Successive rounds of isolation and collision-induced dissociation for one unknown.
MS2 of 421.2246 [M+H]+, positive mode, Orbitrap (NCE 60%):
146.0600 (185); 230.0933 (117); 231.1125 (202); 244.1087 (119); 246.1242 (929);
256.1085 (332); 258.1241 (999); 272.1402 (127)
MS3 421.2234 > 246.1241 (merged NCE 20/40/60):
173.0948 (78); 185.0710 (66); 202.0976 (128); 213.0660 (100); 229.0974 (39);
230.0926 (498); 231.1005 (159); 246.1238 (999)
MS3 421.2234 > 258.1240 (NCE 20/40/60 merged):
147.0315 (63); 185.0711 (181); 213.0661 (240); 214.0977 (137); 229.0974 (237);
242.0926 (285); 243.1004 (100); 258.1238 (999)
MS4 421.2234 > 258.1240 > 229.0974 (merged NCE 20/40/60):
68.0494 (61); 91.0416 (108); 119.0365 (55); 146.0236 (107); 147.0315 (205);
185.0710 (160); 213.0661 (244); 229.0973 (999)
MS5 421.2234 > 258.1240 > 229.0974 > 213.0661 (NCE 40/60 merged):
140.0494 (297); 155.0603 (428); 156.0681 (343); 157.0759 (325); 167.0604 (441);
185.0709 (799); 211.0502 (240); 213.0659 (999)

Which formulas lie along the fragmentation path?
C24H29N4O3+ -(C11H13NO)-> C13H16N3O2+
C24H29N4O3+ -(C10H13NO)-> C14H16N3O2+ -(CH3N)-> C13H13N2O2+ -(CH4)-> C12H9N2O2+
Write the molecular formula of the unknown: C24H28N4O3
Into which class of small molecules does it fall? Piperazines
Candidate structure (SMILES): COc1cc2nc(C3CC3)nc(N3CCN(c4ccccc4OC)CC3)c2cc1OC
